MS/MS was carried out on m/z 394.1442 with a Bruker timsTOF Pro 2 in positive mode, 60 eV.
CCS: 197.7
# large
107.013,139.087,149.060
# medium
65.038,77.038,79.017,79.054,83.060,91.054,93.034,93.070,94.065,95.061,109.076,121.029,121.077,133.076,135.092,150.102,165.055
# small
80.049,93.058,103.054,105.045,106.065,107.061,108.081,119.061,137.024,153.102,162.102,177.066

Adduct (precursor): [M+H]+. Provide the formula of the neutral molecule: C18H23N3O5S. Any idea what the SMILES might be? n1cc(C2CN(S(=O)(=O)c3ccc4c(c3)OCCCO4)CC2CO)cn1C. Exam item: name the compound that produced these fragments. [(3S,4R)-1-(3,4-dihydro-2H-1,5-benzodioxepine-7-sulfonyl)-4-(1-methyl-1H-pyrazol-4-yl)pyrrolidin-3-yl]methanol.
